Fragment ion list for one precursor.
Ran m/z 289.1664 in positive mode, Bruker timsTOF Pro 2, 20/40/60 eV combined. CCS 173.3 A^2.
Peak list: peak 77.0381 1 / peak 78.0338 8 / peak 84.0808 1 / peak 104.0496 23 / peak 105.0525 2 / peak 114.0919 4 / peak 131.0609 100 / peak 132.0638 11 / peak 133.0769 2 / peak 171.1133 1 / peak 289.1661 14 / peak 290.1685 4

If [M+H]+ is correct, the neutral compound is 289.1664 - 1.0073 = 288.1591 Da.
Tolerance 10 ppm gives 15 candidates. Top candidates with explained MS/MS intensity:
C8H20N10S -0.7 ppm, 26%
C15H20N4O2 +1.7 ppm, 98%
C8H17FN10O +7.1 ppm, 34%
Fragment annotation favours C15H20N4O2, with a +1.7 ppm error and RDBE of 8.
The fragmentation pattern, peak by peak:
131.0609 C8H7N2+, loss of C7H14N2O2
114.0919 C6H12NO+, loss of C9H9N3O
78.0338 C5H4N+, loss of C10H17N3O2
Substructure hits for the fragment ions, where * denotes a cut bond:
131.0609 *Cc1cnn2ccccc12
114.0919 *C1CN(CC)CCO1
The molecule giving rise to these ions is CCN1CCOC(C(=O)NCc2cnn3ccccc23)C1 (C15H20N4O2).
